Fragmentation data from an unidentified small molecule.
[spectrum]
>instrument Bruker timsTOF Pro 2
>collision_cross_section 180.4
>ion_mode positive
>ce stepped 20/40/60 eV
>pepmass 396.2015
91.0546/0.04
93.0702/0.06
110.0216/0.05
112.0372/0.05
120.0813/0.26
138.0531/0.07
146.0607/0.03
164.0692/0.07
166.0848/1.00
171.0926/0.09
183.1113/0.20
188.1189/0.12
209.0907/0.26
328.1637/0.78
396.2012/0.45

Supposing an [M+H]+ ion, M works out to 396.2015 - 1.0073 = 395.1942 Da.
Tolerance 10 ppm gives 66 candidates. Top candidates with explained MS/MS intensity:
C16H25F4N5O2 -0.5 ppm, 100%
C15H26N9O2P -1.2 ppm, 100%
C17H29F3N3O2P -1.8 ppm, 100%
C19H24F3N5O +2.3 ppm, 100%
C21H25N5O3 -3.8 ppm, 100%
Both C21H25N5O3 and C19H24F3N5O rationalize the MS/MS pattern to the same extent, and the correct formula is C19H24F3N5O (+2.3 ppm, RDBE 9).
Here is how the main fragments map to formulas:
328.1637 C16H21F3N3O+, loss of C3H4N2
209.0907 C8H12F3N2O+, loss of C11H13N3
183.1113 C7H14F3N2+, loss of C12H11N3O
166.0848 C7H11F3N+, loss of C12H14N4O
120.0813 C8H10N+, loss of C11H15F3N4O
Suggested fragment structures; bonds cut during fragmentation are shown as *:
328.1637 *Cc1ccc(CNC(=O)NC2CCN(CC(F)(F)F)CC2)cc1
209.0907 *C(=O)NC1CCN(CC(F)(F)F)CC1
183.1113 *NC1CCN(CC(F)(F)F)CC1
166.0848 *C1CCN(CC(F)(F)F)CC1
The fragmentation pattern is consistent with O=C(NCc1ccc(Cn2cccn2)cc1)NC1CCN(CC(F)(F)F)CC1, formula C19H24F3N5O.
